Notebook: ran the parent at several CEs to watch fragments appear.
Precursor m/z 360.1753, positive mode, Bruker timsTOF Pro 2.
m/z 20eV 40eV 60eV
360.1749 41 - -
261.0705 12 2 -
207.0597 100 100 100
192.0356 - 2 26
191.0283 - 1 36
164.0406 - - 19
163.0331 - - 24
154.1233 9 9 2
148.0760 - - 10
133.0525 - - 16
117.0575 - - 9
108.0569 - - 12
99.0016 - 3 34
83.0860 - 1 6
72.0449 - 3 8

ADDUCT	[M+H]+
FRAGMENTS	261.0705 C13H13N2O2S+, 207.0597 C10H11N2OS+, 192.0356 C9H8N2OS+, 191.0283 C9H7N2OS+, 164.0406 C8H8N2S+, 163.0331 C8H7N2S+, 99.0016 C3H3N2S+
FORMULA	C19H25N3O2S
SMILES	c1ccc(-n2ccnc2SCCC(=O)NC2CCCCC2)cc1OC
